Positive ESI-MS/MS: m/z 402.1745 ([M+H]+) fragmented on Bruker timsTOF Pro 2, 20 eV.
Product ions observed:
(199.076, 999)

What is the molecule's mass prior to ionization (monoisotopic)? 401.1661. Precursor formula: C22H28NO4S+. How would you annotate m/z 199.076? C13H11O2+. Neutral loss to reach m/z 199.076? C9H17NO2S. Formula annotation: C22H27NO4S. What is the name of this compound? 4-(4,5-dimethyl-2-phenylfuran-3-carbonyl)-1lambda6-thia-4-azaspiro[5.5]undecane-1,1-dione. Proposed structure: Cc1oc(-c2ccccc2)c(C(=O)N2CCS(=O)(=O)C3(CCCCC3)C2)c1C.
